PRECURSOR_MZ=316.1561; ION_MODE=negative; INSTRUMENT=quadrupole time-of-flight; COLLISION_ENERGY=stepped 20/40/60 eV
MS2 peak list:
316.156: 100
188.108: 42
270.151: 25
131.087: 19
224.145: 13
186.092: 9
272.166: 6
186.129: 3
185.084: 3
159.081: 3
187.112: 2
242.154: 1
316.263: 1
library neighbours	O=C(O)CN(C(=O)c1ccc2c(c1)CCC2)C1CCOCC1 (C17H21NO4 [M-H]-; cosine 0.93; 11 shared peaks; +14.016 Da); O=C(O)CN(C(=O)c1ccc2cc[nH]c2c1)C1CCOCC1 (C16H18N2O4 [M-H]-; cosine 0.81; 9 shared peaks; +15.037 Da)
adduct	[M-H]-
formula	C18H23NO4
groups	carboxylic acid, amide, benzene ring
smiles	O=C(O)CN(C(=O)c1ccc2c(c1)CCCC2)C1CCOCC1
